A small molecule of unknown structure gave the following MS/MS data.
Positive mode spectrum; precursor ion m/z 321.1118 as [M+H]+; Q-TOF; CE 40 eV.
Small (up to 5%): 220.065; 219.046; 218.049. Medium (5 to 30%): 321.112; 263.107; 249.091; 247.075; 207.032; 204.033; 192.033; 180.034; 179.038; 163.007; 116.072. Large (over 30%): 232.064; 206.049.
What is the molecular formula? C15H17ClN4O2. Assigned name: 1-[4-(6-chloro-1,8-naphthyridin-2-yl)piperazin-1-yl]-2-methoxyethan-1-one. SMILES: Clc1cnc2nc(N3CCN(C(=O)COC)CC3)ccc2c1.
